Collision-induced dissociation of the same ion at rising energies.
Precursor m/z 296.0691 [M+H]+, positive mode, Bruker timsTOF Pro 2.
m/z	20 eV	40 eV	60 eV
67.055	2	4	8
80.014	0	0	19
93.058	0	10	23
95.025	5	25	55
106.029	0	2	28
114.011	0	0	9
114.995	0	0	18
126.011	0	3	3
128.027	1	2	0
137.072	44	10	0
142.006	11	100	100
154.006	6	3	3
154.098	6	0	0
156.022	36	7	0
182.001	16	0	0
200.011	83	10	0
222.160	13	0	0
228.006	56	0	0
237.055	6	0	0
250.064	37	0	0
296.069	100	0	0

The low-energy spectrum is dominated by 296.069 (C14H15ClNO4+), the high-energy spectrum by 142.006 (C6H5ClNO+).
fragments: 250.064 C13H13ClNO2+; 228.006 C9H7ClNO4+; 200.011 C8H7ClNO3+; 182.001 C8H5ClNO2+; 156.022 C7H7ClNO+; 142.006 C6H5ClNO+; 106.029 C6H4NO+; 93.058 C6H7N+
formula: C14H14ClNO4
smiles: O=C(O)COc1ccc(NC(=O)C2CC=CC2)cc1Cl
name: 2-[2-chloro-4-(cyclopent-3-ene-1-amido)phenoxy]acetic acid
